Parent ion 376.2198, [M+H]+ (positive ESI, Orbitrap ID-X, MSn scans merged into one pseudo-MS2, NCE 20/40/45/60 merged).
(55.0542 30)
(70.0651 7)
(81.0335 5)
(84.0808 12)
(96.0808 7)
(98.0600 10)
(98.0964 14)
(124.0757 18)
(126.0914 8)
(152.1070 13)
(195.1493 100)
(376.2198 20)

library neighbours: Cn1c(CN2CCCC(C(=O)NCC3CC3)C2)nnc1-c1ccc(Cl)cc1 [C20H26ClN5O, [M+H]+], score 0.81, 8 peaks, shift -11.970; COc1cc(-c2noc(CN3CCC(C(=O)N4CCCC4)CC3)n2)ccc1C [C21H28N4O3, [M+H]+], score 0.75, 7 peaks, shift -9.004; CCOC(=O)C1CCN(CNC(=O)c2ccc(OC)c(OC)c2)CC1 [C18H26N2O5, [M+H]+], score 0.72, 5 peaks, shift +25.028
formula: C18H28F3N3O2
rdbe: 5
smiles: O=C(NCC1CC1)C1CCCN(CC(=O)N2CCCC(C(F)(F)F)C2)C1
